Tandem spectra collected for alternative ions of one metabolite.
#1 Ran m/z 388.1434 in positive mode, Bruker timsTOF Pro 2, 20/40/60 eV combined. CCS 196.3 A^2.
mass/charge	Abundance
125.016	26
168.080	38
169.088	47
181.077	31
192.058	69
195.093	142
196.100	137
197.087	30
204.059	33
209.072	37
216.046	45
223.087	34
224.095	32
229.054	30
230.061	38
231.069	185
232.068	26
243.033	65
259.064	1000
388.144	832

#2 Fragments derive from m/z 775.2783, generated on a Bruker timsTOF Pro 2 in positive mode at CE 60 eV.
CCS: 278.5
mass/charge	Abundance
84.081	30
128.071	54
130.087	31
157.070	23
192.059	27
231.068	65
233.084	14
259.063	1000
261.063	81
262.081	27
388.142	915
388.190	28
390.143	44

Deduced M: 387.1361 from 388.1434 as [M+H]+, 387.1355 from 775.2783 as [2M+H]+.
{"formula": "C20H22ClN3O3", "fragments": "from the [M+H]+ precursor, 259.064 C14H12ClN2O+; 243.033 C13H8ClN2O+; 231.069 C13H12ClN2+; 223.087 C14H11N2O+; 196.100 C13H12N2+", "smiles": "C1CC1c1c(C(=O)N2CCC(C(=O)O)CC2)cnn1-c1ccc(C)c(Cl)c1"}
